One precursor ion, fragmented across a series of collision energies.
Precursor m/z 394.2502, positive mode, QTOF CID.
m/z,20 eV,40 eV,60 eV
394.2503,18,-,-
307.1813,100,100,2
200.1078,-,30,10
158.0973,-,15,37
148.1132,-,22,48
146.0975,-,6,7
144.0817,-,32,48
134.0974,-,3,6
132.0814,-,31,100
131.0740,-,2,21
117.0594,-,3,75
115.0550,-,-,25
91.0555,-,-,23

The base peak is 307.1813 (C20H23N2O+) when the collision energy is low and 132.0814 (C9H10N+) when it is high.
ADDUCT	[M+H]+
FRAGMENTS	307.1813 C20H23N2O+; 200.1078 C13H14NO+; 158.0973 C11H12N+; 148.1132 C10H14N+; 144.0817 C10H10N+; 132.0814 C9H10N+; 131.0740 C9H9N+; 117.0594 C8H7N+
FORMULA	C24H31N3O2
SMILES	Cc1cc(C)c(N2CCC(Nc3ccccc3CN3CCOCC3)C2=O)c(C)c1
